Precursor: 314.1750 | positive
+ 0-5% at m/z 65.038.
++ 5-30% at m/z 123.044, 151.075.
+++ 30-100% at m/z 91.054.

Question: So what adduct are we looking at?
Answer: [M+H]+
Question: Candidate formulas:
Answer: C19H23NO3 (-0.2 ppm), C11H25ClFN5O2 (-1.1 ppm), C12H23N7OS (-2.4 ppm), C13H24N5O2P (+3.1 ppm), C14H26F3NOS (-3.2 ppm); 15 CHNOPSFCl formulas within 5 ppm
Question: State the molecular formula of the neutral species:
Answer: C19H23NO3
Question: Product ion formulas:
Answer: 151.075 C9H11O2+; 91.054 C7H7+
Question: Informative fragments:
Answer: 91.054 = benzyl/tropylium
Question: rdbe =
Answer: 9
Question: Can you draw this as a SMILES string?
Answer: CCOc1ccc(CC(=O)NCc2ccccc2)cc1OCC
Question: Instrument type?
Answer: Orbitrap ID-X
Question: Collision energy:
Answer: NCE 60%
